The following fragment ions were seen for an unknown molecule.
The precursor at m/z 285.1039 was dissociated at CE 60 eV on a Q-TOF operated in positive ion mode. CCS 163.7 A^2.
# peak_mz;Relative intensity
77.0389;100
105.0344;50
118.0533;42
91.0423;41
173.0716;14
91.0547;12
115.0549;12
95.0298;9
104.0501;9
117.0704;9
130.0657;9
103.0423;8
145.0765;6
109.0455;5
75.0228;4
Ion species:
[M+H]+
Monoisotopic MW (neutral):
284.0961
Deduce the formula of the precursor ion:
C16H14FN2O2+
Main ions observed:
145.0765 C9H9N2+; 109.0455 C7H6F+; 95.0298 C6H4F+; 91.0547 C7H7+; 77.0389 C6H5+
The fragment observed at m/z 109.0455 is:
C7H6F+
Precursor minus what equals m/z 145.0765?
C7H5FO2
Do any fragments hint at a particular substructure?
109.0455 = fluorobenzyl; 77.0389 = phenyl
Identify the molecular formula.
C16H13FN2O2
RDBE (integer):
11
What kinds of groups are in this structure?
benzene ring; aryl fluoride
Compound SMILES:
CC(Oc1ccccc1F)c1nnc(-c2ccccc2)o1
